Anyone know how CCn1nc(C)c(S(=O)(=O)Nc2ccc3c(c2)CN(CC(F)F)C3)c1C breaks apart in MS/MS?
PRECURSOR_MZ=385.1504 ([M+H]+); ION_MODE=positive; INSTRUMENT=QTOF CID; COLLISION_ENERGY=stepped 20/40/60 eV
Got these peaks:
[385.1516, 100](C17H23F2N4O2S+) [306.1278, 27](C15H20N3O2S+) [242.1659, 26]
[187.0543, 24] [198.0997, 10] [91.0548, 10](C7H7+)
[288.1171, 8] [197.0941, 8] [124.1002, 6](C7H12N2+)
[123.0923, 5] [214.1348, 5] [120.0815, 4]
[92.0623, 4] [226.1357, 4] [121.0889, 4]
[109.0770, 4]
CCS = 197.0
